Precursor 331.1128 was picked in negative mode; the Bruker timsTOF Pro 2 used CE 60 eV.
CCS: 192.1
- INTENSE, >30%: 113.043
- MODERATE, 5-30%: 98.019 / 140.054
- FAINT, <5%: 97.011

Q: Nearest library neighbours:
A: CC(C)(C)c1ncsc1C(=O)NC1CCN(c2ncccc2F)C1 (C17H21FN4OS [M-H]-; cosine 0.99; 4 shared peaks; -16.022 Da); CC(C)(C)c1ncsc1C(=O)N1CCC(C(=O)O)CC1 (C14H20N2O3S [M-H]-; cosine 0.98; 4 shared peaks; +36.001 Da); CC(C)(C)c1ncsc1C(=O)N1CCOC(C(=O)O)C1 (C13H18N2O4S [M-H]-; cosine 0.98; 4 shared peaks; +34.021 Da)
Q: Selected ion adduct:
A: [M-H]-
Q: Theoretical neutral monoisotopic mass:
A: 332.1195
Q: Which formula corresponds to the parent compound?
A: C17H20N2O3S
Q: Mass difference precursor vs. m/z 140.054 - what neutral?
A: C10H9NO3
Q: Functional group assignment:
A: carboxylic acid, amide, benzene ring, thiazole
Q: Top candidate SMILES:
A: CN(Cc1ccc(C(=O)O)cc1)C(=O)c1scnc1C(C)(C)C
Q: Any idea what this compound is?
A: 4-{[1-(4-tert-butyl-1,3-thiazol-5-yl)-N-methylformamido]methyl}benzoic acid
